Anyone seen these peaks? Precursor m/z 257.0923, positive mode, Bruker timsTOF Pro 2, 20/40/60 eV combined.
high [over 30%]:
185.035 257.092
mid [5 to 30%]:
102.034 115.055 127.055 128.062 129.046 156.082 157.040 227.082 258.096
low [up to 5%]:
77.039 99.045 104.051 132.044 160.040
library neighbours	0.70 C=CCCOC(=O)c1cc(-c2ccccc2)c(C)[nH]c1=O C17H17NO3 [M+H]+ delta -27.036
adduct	[M+H]+
formula	C14H12N2O3
neutral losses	CH2O (formaldehyde) to 227.082
smiles	c1ccc2oc(-c3noc(C4CCOC4)n3)cc2c1
